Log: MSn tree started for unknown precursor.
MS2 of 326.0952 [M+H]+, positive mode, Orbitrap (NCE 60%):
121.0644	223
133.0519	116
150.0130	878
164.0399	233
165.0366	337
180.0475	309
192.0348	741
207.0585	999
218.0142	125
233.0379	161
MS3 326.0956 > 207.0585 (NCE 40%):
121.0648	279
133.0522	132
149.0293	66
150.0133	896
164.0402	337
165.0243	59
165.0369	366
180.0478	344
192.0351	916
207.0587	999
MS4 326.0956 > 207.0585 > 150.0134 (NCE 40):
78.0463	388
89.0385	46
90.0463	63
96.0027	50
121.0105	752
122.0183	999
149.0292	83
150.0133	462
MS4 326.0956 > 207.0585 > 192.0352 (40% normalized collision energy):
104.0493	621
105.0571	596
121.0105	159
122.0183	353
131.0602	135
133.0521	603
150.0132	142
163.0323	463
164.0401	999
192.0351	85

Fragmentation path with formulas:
C17H16N3O2S+ -(C7H5NO)-> C10H11N2OS+ -(CH3)-> C9H8N2OS+
Question: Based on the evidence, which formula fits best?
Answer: C17H15N3O2S
Question: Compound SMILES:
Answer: COc1ccc(-c2csc(NC(=O)Nc3ccccc3)n2)cc1
